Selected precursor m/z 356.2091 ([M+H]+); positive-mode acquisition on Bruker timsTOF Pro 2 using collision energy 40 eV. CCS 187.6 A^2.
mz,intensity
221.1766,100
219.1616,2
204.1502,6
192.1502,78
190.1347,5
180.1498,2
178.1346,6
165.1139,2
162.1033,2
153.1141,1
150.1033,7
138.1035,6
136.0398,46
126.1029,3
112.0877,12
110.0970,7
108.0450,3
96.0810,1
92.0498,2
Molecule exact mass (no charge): 355.2008
Precursor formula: C19H26N5O2+
Top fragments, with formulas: 221.1766 C12H21N4+, 192.1502 C11H18N3+, 136.0398 C7H6NO2+
Can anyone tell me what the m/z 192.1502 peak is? C11H18N3+
The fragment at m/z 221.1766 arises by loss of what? C7H5NO2
Which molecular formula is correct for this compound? C19H25N5O2
Note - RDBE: 10
Key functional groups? amide, phenol, pyridine, pyrrolidine
Deduced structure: C1CC1C1CN(C(=O)c2cncc(C)c2O)CC1c1nc(C(C)C)n[nH]1
